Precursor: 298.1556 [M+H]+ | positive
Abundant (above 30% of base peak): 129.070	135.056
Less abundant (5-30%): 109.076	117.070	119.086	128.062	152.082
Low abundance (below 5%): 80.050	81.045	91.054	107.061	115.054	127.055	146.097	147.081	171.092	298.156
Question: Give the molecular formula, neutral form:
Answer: C17H19N3O2
Question: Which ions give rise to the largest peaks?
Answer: 152.082 C7H10N3O+, 135.056 C7H7N2O+, 129.070 C10H9+, 117.070 C9H9+, 109.076 C6H9N2+
Question: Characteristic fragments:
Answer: 91.054 = benzyl/tropylium
Question: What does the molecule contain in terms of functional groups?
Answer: amide, alcohol, benzene ring, pyrazole
Question: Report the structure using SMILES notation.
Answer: O=C(NC1c2ccccc2CCC1O)c1cnn2c1CCC2
Question: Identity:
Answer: rac-N-[(1R,2S)-2-hydroxy-1,2,3,4-tetrahydronaphthalen-1-yl]-4H,5H,6H-pyrrolo[1,2-b]pyrazole-3-carboxamide
Question: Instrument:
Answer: Bruker timsTOF Pro 2
Question: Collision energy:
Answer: 40 eV
Question: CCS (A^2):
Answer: 171.0
